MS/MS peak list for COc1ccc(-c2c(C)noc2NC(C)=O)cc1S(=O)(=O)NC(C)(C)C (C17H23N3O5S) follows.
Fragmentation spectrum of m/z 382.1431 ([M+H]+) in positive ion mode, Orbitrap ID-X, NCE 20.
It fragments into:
1) 162.0549  0.18
2) 267.0434  1.00 [C11H11N2O4S+]
3) 268.0275  0.11
4) 284.0700  0.13 [C11H14N3O4S+]
5) 285.0543  0.28
6) 323.1060  0.37 [C15H19N2O4S+]
7) 327.0643  0.10
8) 340.1326  0.18 [C15H22N3O4S+]
